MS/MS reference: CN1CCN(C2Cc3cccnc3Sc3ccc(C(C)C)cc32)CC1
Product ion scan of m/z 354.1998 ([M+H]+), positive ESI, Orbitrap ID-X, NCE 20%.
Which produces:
[101.1074, 5%] <C5H13N2+> | [212.0533, 11%] <C13H10NS+> | [254.1000, 100%] <C16H16NS+> | [354.2002, 3%] <C21H28N3S+>
